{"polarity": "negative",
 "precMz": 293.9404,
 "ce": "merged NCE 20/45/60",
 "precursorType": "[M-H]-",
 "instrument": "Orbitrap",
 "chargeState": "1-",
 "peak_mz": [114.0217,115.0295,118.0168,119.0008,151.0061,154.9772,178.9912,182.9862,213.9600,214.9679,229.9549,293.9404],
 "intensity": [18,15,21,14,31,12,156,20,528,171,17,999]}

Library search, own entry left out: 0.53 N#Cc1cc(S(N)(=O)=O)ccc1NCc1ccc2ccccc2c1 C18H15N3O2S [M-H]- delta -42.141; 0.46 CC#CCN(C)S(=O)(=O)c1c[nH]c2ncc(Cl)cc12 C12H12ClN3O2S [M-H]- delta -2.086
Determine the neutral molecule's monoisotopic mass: 294.9488
Which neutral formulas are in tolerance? C10H2ClF4NOS (-1.7 ppm), C6H9ClF2NO2PS2 (+2.7 ppm), C7H3ClFN3O5S (+3.7 ppm), C7H6ClN3O4S2 (-3.9 ppm); 16 CHNOPSFCl formulas within 5 ppm
Provide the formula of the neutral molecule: C7H6ClN3O4S2
Which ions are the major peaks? 214.9679 C7H4ClN2O2S-; 213.9600 C7H3ClN2O2S-; 178.9912 C7H3N2O2S-
Predicted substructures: aniline nitrogen, sulfonamide, benzene ring, aryl chloride
Name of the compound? chlorothiazide
Structural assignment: NS(=O)(=O)c1cc2c(cc1Cl)NC=NS2(=O)=O
